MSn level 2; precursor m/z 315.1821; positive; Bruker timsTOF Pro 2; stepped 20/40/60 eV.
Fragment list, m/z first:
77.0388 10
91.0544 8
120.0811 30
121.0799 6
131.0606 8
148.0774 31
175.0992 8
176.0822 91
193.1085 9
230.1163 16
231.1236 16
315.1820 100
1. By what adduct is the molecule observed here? [M+H]+
2. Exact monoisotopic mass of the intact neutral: 314.1743
3. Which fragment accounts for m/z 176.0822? C9H10N3O+
4. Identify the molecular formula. C17H22N4O2
5. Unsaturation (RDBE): 9
6. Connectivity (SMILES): C1CCCN1c1ccc(C(=O)NC(C#C)C2CCOCC2)nn1
